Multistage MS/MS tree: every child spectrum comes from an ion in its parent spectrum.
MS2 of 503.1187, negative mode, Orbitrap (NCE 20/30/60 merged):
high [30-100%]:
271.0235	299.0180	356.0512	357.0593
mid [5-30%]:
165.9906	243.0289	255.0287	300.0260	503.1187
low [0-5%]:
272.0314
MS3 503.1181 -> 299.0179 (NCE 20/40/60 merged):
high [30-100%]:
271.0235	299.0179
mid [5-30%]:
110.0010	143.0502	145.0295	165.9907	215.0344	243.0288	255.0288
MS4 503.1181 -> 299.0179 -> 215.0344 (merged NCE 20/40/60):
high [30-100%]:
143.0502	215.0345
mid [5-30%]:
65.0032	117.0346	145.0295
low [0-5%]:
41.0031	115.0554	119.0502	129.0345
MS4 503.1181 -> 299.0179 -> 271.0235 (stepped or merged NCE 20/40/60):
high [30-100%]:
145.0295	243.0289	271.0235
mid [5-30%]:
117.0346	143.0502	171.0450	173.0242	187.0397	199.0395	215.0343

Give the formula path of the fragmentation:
C24H23O12- -(C9H16O5)-> C15H7O7- -(C3O3)-> C12H7O4-
C24H23O12- -(C9H16O5)-> C15H7O7- -(CO)-> C14H7O6-
Question: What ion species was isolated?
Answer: [M-H]-
Question: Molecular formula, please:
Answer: C24H24O12
Question: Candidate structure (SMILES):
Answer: COc1cc(O)c2c(=O)c(OC3OC(C)C(O)C(O)C3O)c(-c3ccc(O)cc3)oc2c1OC(C)=O
